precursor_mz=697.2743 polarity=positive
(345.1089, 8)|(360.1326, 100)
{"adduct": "[2M+Na]+", "formula": "C19H19N3O3", "instrument": "Bruker timsTOF Pro 2", "collision_energy": "60 eV", "ccs": "248.6"}
